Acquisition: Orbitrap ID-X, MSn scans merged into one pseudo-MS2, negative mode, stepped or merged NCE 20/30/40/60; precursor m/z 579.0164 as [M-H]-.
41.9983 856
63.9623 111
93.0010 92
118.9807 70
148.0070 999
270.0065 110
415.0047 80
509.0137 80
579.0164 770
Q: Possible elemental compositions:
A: C21H16F3O14P (+1.2 ppm), C23H18Cl2F4N2O5S (-2.2 ppm), C24H6F5N8O3P (+2.8 ppm), C21H19ClF6O6S2 (+3.6 ppm), C23H11ClFN8O6P (+4.3 ppm); 480 CHNOPSFCl formulas within 5 ppm
Q: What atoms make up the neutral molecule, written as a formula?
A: C23H18Cl2F4N2O5S
Q: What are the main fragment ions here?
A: 509.0137 C22H16Cl2FN2O5S-, 148.0070 C4H6NO3S-, 93.0010 C2H5O2S-, 63.9623 O2S-, 41.9983 CNO-
Q: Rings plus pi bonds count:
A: 13
Q: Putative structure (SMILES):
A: O1Cc2cc(C3=NOC(c4cc(Cl)c(F)c(Cl)c4)(C(F)(F)F)C3)ccc2C12CN(C(=O)CS(C)(=O)=O)C2
Q: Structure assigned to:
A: Sarolaner
